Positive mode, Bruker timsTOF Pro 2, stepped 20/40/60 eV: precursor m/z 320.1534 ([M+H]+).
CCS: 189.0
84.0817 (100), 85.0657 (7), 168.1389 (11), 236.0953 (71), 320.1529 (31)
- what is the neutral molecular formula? C17H22ClN3O
- Which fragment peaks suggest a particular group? 84.0817 = tetrahydropyridinium (piperidine type)
- Index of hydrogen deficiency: 8
- Anyone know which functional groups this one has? amide, aniline nitrogen, nitrile, benzene ring, piperidine, aryl chloride
- Canonical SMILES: CC(C)CC(=O)N1CCC(Nc2ccc(C#N)c(Cl)c2)CC1
